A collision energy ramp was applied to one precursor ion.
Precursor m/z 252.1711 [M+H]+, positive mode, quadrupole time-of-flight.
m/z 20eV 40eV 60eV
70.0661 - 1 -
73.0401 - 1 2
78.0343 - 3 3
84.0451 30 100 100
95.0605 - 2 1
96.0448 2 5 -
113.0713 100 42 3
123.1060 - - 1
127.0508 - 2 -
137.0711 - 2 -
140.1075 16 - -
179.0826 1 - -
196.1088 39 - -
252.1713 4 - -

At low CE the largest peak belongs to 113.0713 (C5H9N2O+); by high CE, 84.0451 (C4H6NO+) is largest.
fragments	196.1088 C9H14N3O2+, 140.1075 C8H14NO+, 113.0713 C5H9N2O+, 84.0451 C4H6NO+
formula	C13H21N3O2
smiles	C=C1CN(C(=O)NC2CC(=O)N(C(C)(C)C)C2)C1
